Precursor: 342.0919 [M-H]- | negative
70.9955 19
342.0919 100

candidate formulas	C17H17N3O3S (+0.3 ppm), C8H17F4N3O7 (-3.2 ppm), C11H18N7O2PS (+3.3 ppm), C10H11F6N7 (+3.4 ppm), C14H15F6NO2 (-4.4 ppm); 39 CHNOPSFCl formulas within 5 ppm
formula	C17H17N3O3S
instrument	Orbitrap ID-X
collision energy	NCE 20
